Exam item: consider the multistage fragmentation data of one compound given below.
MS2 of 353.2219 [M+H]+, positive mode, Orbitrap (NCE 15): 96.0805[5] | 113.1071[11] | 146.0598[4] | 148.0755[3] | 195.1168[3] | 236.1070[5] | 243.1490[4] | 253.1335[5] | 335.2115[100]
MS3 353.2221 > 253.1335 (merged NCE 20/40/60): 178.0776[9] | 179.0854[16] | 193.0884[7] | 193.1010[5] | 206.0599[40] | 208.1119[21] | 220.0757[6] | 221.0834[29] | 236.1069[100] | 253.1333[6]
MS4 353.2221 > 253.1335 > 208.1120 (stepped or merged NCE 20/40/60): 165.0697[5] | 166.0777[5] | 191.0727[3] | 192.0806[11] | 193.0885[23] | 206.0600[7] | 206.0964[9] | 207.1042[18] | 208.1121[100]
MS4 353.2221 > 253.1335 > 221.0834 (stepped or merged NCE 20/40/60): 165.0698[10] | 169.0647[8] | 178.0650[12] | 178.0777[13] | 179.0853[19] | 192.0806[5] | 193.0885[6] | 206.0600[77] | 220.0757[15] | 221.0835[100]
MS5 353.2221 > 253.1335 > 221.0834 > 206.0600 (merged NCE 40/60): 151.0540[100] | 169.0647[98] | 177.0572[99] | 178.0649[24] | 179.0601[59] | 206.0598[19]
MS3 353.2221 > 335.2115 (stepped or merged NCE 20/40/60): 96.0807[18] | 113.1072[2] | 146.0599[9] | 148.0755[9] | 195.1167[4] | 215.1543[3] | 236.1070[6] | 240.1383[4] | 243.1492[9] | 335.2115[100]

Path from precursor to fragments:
C22H29N2O2+ -(C6H12O)-> C16H17N2O+ -(CH3NO)-> C15H14N+
C22H29N2O2+ -(C6H12O)-> C16H17N2O+ -(CH6N)-> C15H11NO+ -(CH3)-> C14H8NO+
C22H29N2O2+ -(H2O)-> C22H27N2O+
1. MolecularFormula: C22H28N2O2
2. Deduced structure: Cc1ccc(C(O)(C(=O)NNC2CCCCC2)c2ccc(C)cc2)cc1
